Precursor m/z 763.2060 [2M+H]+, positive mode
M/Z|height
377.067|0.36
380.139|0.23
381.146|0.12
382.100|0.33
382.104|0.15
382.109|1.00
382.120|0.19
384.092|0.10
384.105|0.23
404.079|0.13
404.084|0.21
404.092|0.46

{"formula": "C16H19N3O6S", "instrument": "Bruker timsTOF Pro 2", "collision_energy": "20 eV", "ccs": "267.8"}
